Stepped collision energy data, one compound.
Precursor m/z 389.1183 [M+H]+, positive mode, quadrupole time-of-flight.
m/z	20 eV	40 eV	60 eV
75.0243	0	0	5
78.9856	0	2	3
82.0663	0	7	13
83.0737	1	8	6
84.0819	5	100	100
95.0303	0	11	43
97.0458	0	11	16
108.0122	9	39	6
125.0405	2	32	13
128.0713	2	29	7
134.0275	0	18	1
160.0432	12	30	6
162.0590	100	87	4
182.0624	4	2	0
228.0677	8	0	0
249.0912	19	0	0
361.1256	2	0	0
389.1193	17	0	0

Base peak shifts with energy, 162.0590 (C6H12NO2S+) first, then 84.0819 (C5H10N+) at the top of the ramp.
1. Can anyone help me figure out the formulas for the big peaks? 162.0590 C6H12NO2S+, 160.0432 C6H10NO2S+, 134.0275 C4H8NO2S+, 128.0713 C6H10NO2+, 125.0405 C7H6FO+, 108.0122 C2H6NO2S+, 97.0458 C6H6F+, 95.0303 C6H4F+
2. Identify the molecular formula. C16H21FN2O6S
3. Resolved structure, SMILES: CS(=O)(=O)N1CCC(N(CC(=O)O)C(=O)COc2ccc(F)cc2)CC1
